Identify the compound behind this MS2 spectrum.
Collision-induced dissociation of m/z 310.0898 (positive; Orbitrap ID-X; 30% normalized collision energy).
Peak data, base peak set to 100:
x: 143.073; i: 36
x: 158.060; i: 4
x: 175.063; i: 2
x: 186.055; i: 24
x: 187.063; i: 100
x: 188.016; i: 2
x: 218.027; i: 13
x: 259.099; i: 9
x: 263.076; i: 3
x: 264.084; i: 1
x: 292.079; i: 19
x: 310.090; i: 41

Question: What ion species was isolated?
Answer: [M+H]+
Question: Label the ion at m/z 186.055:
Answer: C11H8NO2+
Question: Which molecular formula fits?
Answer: C18H15NO2S
Question: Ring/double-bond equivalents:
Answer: 12
Question: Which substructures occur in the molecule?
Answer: carboxylic acid; thioether; benzene ring; pyridine
Question: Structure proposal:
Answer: c1ccc2nc(CSc3ccc(C)cc3)c(C(=O)O)cc2c1
